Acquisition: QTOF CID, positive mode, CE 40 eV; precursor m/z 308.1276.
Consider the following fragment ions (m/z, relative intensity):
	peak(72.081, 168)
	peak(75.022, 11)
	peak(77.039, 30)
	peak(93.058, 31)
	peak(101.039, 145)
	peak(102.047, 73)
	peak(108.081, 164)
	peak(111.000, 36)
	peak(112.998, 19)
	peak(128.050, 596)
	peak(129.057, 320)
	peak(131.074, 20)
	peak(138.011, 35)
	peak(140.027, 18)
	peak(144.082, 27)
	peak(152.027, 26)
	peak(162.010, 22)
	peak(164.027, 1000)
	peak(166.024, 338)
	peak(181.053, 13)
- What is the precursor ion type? [M+H]+
- Neutral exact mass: 307.1200
- Dominant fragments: 111.000 C6H4Cl+, 93.058 C6H7N+, 72.081 C4H10N+
- m/z 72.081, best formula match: C4H10N+
- Going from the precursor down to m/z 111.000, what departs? C8H15N5O
- Identify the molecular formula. C14H18ClN5O
- Putative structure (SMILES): CCC(C)(NCc1cn(-c2ccc(Cl)cc2)nn1)C(N)=O
